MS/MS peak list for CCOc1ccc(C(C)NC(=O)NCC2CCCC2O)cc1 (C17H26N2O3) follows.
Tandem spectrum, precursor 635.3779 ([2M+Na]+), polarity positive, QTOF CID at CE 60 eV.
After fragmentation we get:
329.184 / 100 "C17H26N2NaO3+"
201.089 / 2
149.097 / 42 "C10H13O+"
141.104 / 2 "C7H13N2O+"
138.091 / 3 "C8H12NO+"
121.066 / 7 "C8H9O+"
Collision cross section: 254.7
